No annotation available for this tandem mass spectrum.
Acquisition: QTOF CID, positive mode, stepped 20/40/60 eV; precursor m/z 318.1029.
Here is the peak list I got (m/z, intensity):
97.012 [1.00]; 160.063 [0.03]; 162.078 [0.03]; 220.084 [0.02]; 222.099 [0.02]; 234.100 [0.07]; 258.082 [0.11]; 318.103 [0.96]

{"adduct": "[M+H]+", "neutral_mass": "317.0946", "formula": "C14H15N5O2S", "rdbe": "10", "groups": "ester, methoxy, aniline nitrogen, thiophene, pyrazole, pyrimidine", "name": "methyl 2-(4-{methyl[(thiophen-3-yl)methyl]amino}-1H-pyrazolo[3,4-d]pyrimidin-1-yl)acetate", "smiles": "c1cc(CN(C)c2ncnc3c2cnn3CC(=O)OC)cs1"}
